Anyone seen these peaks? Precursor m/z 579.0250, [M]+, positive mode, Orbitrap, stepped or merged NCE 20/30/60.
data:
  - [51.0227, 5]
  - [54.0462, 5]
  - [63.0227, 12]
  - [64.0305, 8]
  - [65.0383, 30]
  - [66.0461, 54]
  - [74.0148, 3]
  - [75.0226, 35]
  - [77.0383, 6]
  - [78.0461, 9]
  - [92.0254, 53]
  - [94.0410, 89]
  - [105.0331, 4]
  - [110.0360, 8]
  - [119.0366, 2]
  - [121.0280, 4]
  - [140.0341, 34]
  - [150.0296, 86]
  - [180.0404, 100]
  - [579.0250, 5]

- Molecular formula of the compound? C20H15N6O11S2+
- Product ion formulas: 140.0341 C6H6NO3+, 78.0461 C6H6+, 75.0226 C6H3+
- Diagnostic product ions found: 77.0383 = phenyl
- Proposed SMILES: COc1cc([N+](=O)[O-])ccc1-[n+]1nc(-c2ccc(S(=O)(=O)O)cc2S(=O)(=O)O)nn1-c1ccc([N+](=O)[O-])cc1
- Name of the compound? WST-8
